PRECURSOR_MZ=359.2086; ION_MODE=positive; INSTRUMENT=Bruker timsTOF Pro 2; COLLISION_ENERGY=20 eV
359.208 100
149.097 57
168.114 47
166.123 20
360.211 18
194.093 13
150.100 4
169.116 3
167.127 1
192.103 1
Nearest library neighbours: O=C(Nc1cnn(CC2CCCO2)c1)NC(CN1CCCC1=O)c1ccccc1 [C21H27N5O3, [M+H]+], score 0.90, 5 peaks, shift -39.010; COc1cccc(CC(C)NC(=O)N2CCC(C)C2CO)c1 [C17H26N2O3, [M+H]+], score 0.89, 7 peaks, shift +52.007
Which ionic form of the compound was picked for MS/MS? [M+H]+
Neutral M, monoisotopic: 358.2005
Provide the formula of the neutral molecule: C19H26N4O3
Label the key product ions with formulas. 194.093 C9H12N3O2+; 168.114 C8H14N3O+; 166.123 C10H16NO+; 149.097 C10H13O+
Assigned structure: COc1ccc(C)cc1CCNC(=O)Nc1cnn(CC2CCCO2)c1
